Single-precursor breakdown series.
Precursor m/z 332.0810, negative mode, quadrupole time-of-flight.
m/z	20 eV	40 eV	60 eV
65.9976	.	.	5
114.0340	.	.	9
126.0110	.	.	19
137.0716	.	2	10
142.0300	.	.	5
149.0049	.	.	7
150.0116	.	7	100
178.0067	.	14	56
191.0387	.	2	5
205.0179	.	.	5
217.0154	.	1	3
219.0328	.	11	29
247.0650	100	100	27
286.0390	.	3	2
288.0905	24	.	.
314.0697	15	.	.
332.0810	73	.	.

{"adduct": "[M-H]-", "formula": "C16H16ClN3O3", "name": "(2R)-1-[1-(4-chlorophenyl)-3-methyl-1H-pyrazole-4-carbonyl]pyrrolidine-2-carboxylic acid", "smiles": "Cc1nn(-c2ccc(Cl)cc2)cc1C(=O)N1CCCC1C(=O)O"}
